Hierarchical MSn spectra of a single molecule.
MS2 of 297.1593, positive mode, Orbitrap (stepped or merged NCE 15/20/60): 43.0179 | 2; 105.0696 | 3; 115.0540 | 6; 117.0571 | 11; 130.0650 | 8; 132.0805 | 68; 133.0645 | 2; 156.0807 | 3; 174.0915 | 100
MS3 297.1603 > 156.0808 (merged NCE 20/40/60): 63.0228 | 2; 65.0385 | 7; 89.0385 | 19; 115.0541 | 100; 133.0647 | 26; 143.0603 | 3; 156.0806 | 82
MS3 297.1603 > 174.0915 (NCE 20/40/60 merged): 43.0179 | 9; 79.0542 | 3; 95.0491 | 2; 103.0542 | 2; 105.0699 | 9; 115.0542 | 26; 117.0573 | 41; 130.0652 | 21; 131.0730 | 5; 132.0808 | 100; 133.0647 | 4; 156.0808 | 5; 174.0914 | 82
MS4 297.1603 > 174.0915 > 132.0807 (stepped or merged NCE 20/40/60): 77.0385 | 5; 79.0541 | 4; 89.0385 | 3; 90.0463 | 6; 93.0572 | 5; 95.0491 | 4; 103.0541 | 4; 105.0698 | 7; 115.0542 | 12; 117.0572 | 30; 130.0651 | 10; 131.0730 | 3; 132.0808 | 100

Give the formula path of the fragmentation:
C18H21N2O2+ -(C7H11NO2)-> C11H10N+
C18H21N2O2+ -(C7H9NO)-> C11H12NO+ -(C2H2O)-> C9H10N+
Adduct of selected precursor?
[M+H]+
MolecularFormula:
C18H20N2O2
Identify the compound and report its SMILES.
CC(=O)N1CCC(NCc2cccc(O)c2)c2ccccc21
